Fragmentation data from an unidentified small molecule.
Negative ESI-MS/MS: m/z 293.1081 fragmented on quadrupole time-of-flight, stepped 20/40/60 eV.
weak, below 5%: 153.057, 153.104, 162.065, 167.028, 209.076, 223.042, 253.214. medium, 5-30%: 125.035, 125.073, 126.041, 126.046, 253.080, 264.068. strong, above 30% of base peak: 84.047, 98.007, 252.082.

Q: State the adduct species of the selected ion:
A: [M-H]-
Q: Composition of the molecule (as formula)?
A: C13H18N4O2S
Q: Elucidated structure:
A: C(C)c1onc(C)c1NC(=O)NC(C)c1ncc(C)s1
